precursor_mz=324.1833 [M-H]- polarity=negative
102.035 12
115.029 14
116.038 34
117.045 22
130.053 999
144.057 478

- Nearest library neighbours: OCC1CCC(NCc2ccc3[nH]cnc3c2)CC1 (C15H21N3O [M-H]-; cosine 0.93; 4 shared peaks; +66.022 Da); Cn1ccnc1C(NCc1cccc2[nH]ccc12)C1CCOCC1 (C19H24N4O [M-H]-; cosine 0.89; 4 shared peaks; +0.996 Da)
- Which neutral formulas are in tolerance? C18H23N5O (+1.0 ppm), C14H28FNO6 (+1.6 ppm), C10H27N7O3S (+3.0 ppm), C14H29ClFN3O2 (-8.2 ppm), C11H28N5O4P (+8.3 ppm); 22 CHNOPSFCl formulas within 10 ppm
- Deduce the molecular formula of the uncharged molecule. C18H23N5O
- What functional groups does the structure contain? secondary amine, benzene ring, imidazole, pyrazole
- Structure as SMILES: Cn1ccnc1C(NCc1ccc2cn[nH]c2c1)C1CCOCC1
- Instrument: Bruker timsTOF Pro 2
- CE: 60 eV
- Collision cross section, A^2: 180.7
